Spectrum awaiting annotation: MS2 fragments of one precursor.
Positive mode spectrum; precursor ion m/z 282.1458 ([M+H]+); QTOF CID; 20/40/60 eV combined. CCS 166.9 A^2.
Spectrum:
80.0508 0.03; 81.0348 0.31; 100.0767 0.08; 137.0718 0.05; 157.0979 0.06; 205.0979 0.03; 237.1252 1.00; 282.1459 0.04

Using [M+H]+, the arithmetic 282.1458 - 1.0073 gives 281.1385 Da for M.
Within 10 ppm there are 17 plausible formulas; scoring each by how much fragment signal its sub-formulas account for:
C10H20FN3O5 -0.6 ppm, 96%
C13H19N3O4 +3.4 ppm, 100%
C11H16FN7O -5.4 ppm, 100%
C13H19F4NO -6.2 ppm, 91%
Rather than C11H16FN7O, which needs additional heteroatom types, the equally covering C13H19N3O4 is selected (+3.4 ppm, RDBE 6).
Fragment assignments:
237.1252 C12H17N2O3+, loss of formamide (or NH3 + CO) (CH3NO)
157.0979 C7H13N2O2+, loss of C6H7NO2
137.0718 C7H9N2O+, loss of C6H11NO3
100.0767 C5H10NO+, loss of C8H10N2O3
81.0348 C5H5O+, loss of C8H15N3O3
Taken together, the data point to COC1CC(C(N)=O)N(CC(=O)NCc2ccco2)C1 (C13H19N3O4).
